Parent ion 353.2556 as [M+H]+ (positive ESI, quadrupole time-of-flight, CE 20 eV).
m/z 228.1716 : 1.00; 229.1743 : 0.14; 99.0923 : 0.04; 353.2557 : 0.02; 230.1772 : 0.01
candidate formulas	C11H32N10OS (+0.6 ppm), C18H32N4O3 (+2.5 ppm), C16H34F2N4S (+3.1 ppm), C15H36N4O3S (-7.1 ppm), C15H34ClFN6 (-9.7 ppm); 18 CHNOPSFCl formulas within 10 ppm
formula	C18H32N4O3
smiles	CC1CN(C(=O)CN2CCN(C(=O)NC3CCCCC3)CC2)CCO1
